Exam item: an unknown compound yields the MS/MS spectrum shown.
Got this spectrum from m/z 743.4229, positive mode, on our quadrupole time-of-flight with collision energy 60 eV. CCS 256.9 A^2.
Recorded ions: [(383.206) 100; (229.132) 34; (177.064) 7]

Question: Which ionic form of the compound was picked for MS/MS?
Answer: [2M+Na]+
Question: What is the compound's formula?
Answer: C19H28N4O3
Question: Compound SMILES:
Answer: Cc1cc(C)c(NC(=O)CN(C)C(=O)NC2CCCCNC2=O)c(C)c1
